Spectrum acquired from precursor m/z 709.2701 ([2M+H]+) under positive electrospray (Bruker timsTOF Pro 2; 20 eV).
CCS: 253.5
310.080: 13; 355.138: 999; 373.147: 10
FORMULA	C16H17F3N4O2
FRAGMENTS	355.138 C16H18F3N4O2+
